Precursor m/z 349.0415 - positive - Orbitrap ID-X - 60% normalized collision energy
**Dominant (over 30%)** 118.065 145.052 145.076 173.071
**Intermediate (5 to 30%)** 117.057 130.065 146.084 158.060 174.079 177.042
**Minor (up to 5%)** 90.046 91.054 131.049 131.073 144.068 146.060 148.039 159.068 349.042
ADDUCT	[M+H]+
NEUTRAL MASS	348.0335
CANDIDATE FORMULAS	C16H13ClN2O3S (+2.0 ppm), C15H13N2O4PS (+2.5 ppm), C14H9F5N2OS (-3.9 ppm), C10H15ClF2N2O5S (-4.6 ppm), C11H13N2O9P (-4.7 ppm); 69 CHNOPSFCl formulas within 5 ppm
FORMULA	C16H13ClN2O3S
SMILES	O=S(=O)(NCc1ccc(-c2ccoc2)nc1)c1ccccc1Cl
